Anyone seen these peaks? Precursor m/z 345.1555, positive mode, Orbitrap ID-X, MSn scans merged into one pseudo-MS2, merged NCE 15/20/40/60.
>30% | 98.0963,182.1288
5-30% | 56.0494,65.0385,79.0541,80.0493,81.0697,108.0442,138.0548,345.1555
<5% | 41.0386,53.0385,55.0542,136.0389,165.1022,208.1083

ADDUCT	[M+H]+
FORMULA	C17H20N4O4
SMILES	Cc1noc(C2(NC(=O)Nc3ccc4c(c3)OCO4)CCCCC2)n1
